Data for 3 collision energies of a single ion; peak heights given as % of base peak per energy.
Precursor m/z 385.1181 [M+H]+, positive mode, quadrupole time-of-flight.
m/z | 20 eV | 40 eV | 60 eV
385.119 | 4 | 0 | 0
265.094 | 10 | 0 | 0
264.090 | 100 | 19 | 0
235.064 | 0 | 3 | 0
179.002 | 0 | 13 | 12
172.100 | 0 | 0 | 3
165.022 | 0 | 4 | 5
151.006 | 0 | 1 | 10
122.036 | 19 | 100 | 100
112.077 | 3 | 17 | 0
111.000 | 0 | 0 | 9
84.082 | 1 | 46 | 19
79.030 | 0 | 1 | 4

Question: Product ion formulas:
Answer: 264.090 C13H15ClN3O+; 179.002 C8H4ClN2O+; 151.006 C7H4ClN2+; 112.077 C6H10NO+; 84.082 C5H10N+
Question: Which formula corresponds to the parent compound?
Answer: C18H17ClN6O2
Question: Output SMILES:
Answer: O=C(Nc1cccnn1)N1CCCC(c2nc(-c3ccc(Cl)cc3)no2)C1
